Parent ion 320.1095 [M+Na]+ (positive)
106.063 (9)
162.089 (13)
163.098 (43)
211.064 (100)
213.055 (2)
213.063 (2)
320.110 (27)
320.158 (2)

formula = C15H20FNO2S
fragments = 211.064 C8H14NNaO2S+; 162.089 C8H13NNaO+; 106.063 C5H9NNa+
rdbe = 6
smiles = c1cc(CS(=O)C(C)C(=O)NC2CCCC2)ccc1F
name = N-cyclopentyl-2-[(4-fluorophenyl)methanesulfinyl]propanamide
instrument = Bruker timsTOF Pro 2
collision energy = 20 eV
ccs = 180.9
